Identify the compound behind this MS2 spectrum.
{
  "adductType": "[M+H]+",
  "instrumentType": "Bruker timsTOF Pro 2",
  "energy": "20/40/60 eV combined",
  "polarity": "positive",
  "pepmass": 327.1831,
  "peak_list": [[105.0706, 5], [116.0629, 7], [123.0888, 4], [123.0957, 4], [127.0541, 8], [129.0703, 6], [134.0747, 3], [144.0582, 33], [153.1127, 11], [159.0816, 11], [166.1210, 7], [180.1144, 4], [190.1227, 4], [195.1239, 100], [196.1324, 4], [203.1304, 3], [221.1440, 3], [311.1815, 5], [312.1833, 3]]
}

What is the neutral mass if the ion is [M+H]+? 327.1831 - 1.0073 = 326.1758 Da.
Mass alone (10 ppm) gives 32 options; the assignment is C18H22N4O2, error +4.7 ppm, RDBE 10.
Key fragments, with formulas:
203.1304 C11H15N4+, loss of C7H8O2
195.1239 C9H15N4O+, loss of C9H8O
180.1144 C9H14N3O+, loss of C9H9NO
144.0582 C8H6N3+, loss of C10H17NO2
105.0706 C8H9+, loss of C10H14N4O2
Candidate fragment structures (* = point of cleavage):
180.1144 *Nc1cccnc1N1CCOCC1
105.0706 *Cc1cccc(C)c1
Spectrum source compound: C1CN(c2ncccc2NC(=O)NCc2cccc(C)c2)CCO1, C18H22N4O2.
